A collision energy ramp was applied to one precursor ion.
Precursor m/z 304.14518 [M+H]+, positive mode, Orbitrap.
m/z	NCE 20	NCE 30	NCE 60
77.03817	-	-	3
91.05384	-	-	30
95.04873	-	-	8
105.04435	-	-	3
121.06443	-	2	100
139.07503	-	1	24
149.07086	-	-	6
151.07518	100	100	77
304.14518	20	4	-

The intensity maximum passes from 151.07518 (C9H11O2+) at low energy to 121.06443 (C8H9O+) at high energy.
Molecular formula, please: C16H18FN3O2. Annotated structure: COc1ccc(CNc2ncnc(C3CC3)c2F)c(OC)c1.
